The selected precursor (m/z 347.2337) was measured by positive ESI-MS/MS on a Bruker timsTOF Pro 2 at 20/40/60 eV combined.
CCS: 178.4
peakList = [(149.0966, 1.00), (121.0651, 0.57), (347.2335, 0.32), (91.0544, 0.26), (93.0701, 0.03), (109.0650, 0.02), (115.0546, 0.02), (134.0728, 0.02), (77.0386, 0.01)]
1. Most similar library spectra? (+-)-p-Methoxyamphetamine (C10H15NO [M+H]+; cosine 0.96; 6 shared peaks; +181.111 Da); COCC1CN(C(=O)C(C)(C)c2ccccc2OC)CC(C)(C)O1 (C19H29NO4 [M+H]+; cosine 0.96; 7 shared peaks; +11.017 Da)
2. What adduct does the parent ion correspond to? [M+H]+
3. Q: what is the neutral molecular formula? C20H30N2O3
4. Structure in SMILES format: COc1ccccc1C(C)(C)C(=O)N1CCN(C2CCCC2O)CC1
5. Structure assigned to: 1-[4-(2-hydroxycyclopentyl)piperazin-1-yl]-2-(2-methoxyphenyl)-2-methylpropan-1-one
